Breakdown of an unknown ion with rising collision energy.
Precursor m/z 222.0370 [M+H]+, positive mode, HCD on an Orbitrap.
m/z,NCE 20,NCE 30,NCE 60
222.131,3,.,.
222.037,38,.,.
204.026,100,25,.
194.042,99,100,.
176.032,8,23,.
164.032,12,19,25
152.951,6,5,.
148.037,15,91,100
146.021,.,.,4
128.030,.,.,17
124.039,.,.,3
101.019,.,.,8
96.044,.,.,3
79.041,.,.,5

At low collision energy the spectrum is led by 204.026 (C8H5F3NO2+); at high energy, 148.037 (C6H5F3N+) takes over.
What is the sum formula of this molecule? C8H6F3NO3. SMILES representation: c1cc(C(F)(F)F)cn(CC(=O)O)c1=O.
